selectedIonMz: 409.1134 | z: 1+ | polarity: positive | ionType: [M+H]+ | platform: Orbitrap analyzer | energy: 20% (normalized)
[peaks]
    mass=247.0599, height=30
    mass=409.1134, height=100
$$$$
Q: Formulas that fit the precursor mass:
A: C20H24O5S2 (-1.0 ppm), C16H20F4N4S2 (-1.0 ppm), C19H20O10 (+1.2 ppm), C16H12F4N8O (-2.2 ppm), C19H24Cl2F2O3 (-2.3 ppm); 112 CHNOPSFCl formulas within 5 ppm
Q: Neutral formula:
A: C19H20O10
Q: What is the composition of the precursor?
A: C19H21O10+
Q: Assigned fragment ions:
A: 247.0599 C13H11O5+
Q: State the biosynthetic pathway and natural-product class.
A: Polyketides; Chromanes; Chromones
Q: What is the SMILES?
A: COc1c2ccoc2cc2oc(COC3OC(CO)C(O)C(O)C3O)cc(=O)c12
Q: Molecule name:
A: Khelloside
